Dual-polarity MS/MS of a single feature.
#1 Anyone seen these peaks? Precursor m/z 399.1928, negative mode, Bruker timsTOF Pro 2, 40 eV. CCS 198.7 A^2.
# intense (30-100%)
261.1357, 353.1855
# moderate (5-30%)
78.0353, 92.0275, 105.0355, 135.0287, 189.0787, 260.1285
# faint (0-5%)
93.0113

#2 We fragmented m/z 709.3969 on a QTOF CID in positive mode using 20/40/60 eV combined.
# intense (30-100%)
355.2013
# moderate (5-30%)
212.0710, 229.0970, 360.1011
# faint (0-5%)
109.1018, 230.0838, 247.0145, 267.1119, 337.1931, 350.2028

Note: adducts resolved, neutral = 354.1946 from 399.1928 as [M+HCOO]-, 354.1948 from 709.3969 as [2M+H]+.
formula: C21H26N2O3
fragments: from the [M+HCOO]- precursor, 353.1855 C21H25N2O3-; 260.1285 C15H18NO3-; 105.0355 C7H5O-; 92.0275 C6H4O-; 78.0353 C5H4N-
smiles: CC(C)C1CC(NC(=O)c2cccc(OCc3cccnc3)c2)CCO1
